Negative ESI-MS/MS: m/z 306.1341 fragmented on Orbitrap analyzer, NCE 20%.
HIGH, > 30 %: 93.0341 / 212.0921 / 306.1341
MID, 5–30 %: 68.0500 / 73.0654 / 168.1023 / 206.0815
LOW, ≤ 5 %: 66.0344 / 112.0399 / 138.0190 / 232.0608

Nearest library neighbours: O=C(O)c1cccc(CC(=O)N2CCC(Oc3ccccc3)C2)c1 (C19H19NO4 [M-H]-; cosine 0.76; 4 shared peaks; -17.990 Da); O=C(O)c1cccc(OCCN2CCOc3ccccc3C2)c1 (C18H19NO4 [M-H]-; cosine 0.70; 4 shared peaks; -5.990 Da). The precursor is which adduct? [M-H]-. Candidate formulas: C11H22ClN5O3 (+0.8 ppm), C14H23F2NO2S (-1.2 ppm), C16H21NO5 (-1.9 ppm), C17H22FNOS (+2.5 ppm), C7H20F3N7OS (+3.8 ppm); 11 CHNOPSFCl formulas within 5 ppm. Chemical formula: C16H21NO5. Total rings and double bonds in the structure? 7. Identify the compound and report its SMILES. CC(C)(C)OC(=O)N1CC(Oc2ccccc2)CC1C(=O)O.
